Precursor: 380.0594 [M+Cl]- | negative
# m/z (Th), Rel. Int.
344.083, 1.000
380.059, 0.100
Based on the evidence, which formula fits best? C14H20ClN3O3S
Characteristic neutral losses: ClH (hydrogen chloride) to 344.083
Candidate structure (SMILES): CC1CCCC(C)N1NC(=O)c1ccc(Cl)c(S(N)(=O)=O)c1
Proper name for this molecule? clopamide
Which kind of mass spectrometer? Orbitrap ID-X
Collision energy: NCE 15%
